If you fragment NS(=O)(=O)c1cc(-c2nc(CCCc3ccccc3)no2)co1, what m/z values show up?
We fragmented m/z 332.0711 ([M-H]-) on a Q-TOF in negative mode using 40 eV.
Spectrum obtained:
mz = [77.9661, 108.0098, 123.0192, 253.0984, 332.0714]
y = [1.000, 0.487, 0.027, 0.108, 0.044]
ann = ["NO2S-", "", "", "C15H13N2O2-", "C15H14N3O4S-"]
